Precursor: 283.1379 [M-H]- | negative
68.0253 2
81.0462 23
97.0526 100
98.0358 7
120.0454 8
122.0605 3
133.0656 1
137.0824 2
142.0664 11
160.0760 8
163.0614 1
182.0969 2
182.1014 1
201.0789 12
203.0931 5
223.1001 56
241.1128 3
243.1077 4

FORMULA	C13H18F2N4O
NAME	N-[(4-cyclopropyl-4H-1,2,4-triazol-3-yl)methyl]-3,3-difluorocyclohexane-1-carboxamide
SMILES	O=C(NCc1nncn1C1CC1)C1CCCC(F)(F)C1
INSTRUMENT	Bruker timsTOF Pro 2
COLLISION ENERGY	40 eV
CCS	166.4
